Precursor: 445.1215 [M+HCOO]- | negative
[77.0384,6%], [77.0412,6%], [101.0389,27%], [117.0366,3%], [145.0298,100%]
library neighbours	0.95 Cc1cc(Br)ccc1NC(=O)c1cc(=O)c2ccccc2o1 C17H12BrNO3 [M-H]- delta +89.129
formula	C21H18F2N2O4
fragments	145.0298 C9H5O2-; 101.0389 C8H5-; 77.0384 C6H5-
smiles	O=C(NC1CCN(c2ccccc2OC(F)F)C1)c1cc(=O)c2ccccc2o1
name	N-{1-[2-(difluoromethoxy)phenyl]pyrrolidin-3-yl}-4-oxo-4H-chromene-2-carboxamide
instrument	Bruker timsTOF Pro 2
collision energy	60 eV
ccs	200.2
